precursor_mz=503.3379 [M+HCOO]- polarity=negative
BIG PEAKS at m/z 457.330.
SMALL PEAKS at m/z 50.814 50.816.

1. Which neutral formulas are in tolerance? C29H46O4 (+0.2 ppm), C24H47ClN4O2 (+2.1 ppm), C22H43F5N4 (-2.4 ppm), C30H42N4 (-2.7 ppm); 16 CHNOPSFCl formulas within 5 ppm
2. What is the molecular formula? C29H46O4
3. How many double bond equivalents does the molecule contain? 7
4. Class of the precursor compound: Oxosteroids
5. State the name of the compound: Platanic acid
6. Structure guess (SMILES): CC(=O)C1CCC2(C(=O)O)CCC3(C)C(CCC4C5(C)CCC(O)C(C)(C)C5CCC43C)C12
7. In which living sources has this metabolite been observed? Melaleuca ericifolia, Melaleuca leucadendra
8. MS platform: Orbitrap ID-X
9. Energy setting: NCE 20
